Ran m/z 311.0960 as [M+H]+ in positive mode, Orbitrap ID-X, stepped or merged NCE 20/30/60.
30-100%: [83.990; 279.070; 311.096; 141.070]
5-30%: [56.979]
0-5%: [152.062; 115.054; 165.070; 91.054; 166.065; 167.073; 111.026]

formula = C16H14N4OS
name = 3-(methoxymethyl)-6-(naphthalen-1-ylmethyl)-[1,2,4]triazolo[3,4-b][1,3,4]thiadiazole
smiles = COCc1nnc2sc(Cc3cccc4ccccc34)nn12
